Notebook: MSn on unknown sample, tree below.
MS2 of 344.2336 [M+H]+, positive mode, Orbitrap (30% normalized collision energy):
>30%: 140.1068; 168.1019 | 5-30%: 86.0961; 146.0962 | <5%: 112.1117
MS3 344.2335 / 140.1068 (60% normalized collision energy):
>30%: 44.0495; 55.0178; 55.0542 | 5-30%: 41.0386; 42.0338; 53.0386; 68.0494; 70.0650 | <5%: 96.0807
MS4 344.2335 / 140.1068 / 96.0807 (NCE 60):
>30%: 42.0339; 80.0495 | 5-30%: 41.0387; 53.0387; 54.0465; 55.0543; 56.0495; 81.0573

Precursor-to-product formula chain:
C20H30N3O2+, minus C12H16N2O gives C8H14NO+, minus C2H4O gives C6H10N+
{"formula": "C20H29N3O2", "smiles": "C1CCCCN(C(=O)CN2CCCCCCC2=O)C1c1ccncc1"}
